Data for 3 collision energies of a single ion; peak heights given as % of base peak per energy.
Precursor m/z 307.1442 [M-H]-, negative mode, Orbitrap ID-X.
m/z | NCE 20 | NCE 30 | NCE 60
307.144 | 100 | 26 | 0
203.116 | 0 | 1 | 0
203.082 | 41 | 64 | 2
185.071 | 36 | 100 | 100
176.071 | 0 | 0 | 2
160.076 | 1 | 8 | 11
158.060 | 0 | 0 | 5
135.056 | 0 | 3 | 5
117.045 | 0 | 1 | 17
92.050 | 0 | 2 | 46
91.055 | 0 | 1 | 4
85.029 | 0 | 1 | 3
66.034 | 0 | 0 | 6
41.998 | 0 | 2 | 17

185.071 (C11H9N2O-) becomes the base peak at high energy, while 307.144 (C19H19N2O2-) holds that role at low energy.
Interpreted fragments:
203.082 C11H11N2O2-, 185.071 C11H9N2O-, 160.076 C10H10NO-, 117.045 C7H5N2-, 92.050 C6H6N-, 41.998 CNO-
Which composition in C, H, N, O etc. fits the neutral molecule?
C19H20N2O2
Connectivity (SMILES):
O=C(NCCc1ccccc1)c1ccccc1NC(=O)C1CC1
Annotated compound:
2-[(cyclopropylcarbonyl)amino]-N-(2-phenylethyl)benzamide
